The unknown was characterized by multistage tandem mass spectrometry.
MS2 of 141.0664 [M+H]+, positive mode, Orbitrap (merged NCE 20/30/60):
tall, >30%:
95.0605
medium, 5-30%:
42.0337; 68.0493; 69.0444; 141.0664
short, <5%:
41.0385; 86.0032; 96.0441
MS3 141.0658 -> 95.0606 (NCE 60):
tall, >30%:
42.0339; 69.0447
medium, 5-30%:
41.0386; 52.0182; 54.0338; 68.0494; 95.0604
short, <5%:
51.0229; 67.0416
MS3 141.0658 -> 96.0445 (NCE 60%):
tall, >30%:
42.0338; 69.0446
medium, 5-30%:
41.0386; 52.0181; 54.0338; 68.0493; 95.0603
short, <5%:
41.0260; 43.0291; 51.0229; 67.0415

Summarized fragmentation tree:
C6H9N2O2+ -(CH2O2)-> C5H7N2+
C6H9N2O2+ -(CH3NO)-> C5H6NO+
What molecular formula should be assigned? C6H8N2O2. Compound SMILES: O=C(O)C(C)n1cccn1.
